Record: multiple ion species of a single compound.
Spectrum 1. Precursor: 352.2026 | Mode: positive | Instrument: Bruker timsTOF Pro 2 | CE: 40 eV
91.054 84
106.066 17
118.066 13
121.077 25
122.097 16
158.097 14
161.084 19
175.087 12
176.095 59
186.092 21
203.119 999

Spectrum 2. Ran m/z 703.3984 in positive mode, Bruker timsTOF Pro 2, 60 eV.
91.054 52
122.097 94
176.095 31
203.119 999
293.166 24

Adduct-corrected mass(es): 351.1953 from 352.2026 as [M+H]+, 351.1956 from 703.3984 as [2M+H]+.
Question: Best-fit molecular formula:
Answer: C21H25N3O2
Question: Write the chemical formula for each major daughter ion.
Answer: from the [M+H]+ precursor, 203.119 C12H15N2O+; 176.095 C10H12N2O+; 91.054 C7H7+
Question: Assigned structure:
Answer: CC(Nc1ccc(N2CCCC2=O)cc1)C(=O)N(C)Cc1ccccc1
Question: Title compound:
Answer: N-benzyl-N-methyl-2-{[4-(2-oxopyrrolidin-1-yl)phenyl]amino}propanamide
